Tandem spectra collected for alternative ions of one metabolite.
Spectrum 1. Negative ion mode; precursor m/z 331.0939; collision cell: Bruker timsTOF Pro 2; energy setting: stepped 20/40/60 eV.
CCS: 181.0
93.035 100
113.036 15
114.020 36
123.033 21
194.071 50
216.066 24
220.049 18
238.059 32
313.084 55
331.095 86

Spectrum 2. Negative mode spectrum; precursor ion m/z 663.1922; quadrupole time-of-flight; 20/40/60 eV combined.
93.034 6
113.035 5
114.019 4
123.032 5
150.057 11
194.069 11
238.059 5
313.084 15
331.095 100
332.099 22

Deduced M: 332.1012 from 331.0939 as [M-H]-, 332.0997 from 663.1922 as [2M-H]-.
{"formula": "C16H16N2O6", "fragments": "from the [M-H]- precursor, 313.084 C16H13N2O5-; 238.059 C10H10N2O5-; 194.071 C9H10N2O3-; 114.020 C4H4NO3-; 93.035 C6H5O-", "smiles": "C(N)(=O)CC(NC(=O)c1ccc(COc2ccccc2)o1)C(=O)O", "name": "3-carbamoyl-2-{[5-(phenoxymethyl)furan-2-yl]formamido}propanoic acid"}
